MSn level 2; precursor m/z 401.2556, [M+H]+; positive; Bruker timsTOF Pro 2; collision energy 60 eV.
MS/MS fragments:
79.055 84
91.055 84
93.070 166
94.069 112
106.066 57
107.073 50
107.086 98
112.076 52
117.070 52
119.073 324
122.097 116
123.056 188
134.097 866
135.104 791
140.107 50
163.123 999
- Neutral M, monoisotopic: 400.2474
- PRECURSOR_FORMULA: C22H33N4O3+
- What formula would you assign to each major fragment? 163.123 C10H15N2+; 135.104 C9H13N+; 134.097 C9H12N+
- Interpret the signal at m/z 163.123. C10H15N2+
- Which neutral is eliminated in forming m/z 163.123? C12H18N2O3
- Molecular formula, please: C22H32N4O3
- Unsaturation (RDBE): 9
- Notes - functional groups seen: tertiary amine; pyridine; piperidine
- Which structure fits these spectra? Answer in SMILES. C1(OCC)(c2nc(C3CCCO3)no2)CCN(Cc2cccc(C(C)C)n2)CC1
- Name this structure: 2-[(4-ethoxy-4-{3-[(2R)-oxolan-2-yl]-1,2,4-oxadiazol-5-yl}piperidin-1-yl)methyl]-6-(propan-2-yl)pyridine
